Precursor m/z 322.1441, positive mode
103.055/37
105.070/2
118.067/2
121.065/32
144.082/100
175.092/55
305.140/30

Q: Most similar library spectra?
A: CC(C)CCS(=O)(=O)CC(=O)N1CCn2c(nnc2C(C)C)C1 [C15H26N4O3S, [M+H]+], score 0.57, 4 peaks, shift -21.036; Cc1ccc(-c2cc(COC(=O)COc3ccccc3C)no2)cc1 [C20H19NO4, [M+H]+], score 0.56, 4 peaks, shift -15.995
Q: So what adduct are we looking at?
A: [M+H]+
Q: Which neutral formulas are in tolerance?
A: C20H19NO3 (+1.0 ppm), C14H25Cl2N3O (-2.0 ppm), C17H20FNO4 (-2.5 ppm), C10H20FN7O2S (-4.7 ppm), C9H21F2N3O7 (+6.4 ppm); 40 CHNOPSFCl formulas within 10 ppm
Q: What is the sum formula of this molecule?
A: C20H19NO3
Q: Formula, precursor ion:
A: C20H20NO3+
Q: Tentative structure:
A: c1c(C)cc2c(=O)cc(C(=O)Nc3cc(C)ccc3C)oc2c1C
Q: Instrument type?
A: Bruker timsTOF Pro 2
Q: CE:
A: 40 eV
Q: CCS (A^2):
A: 173.4
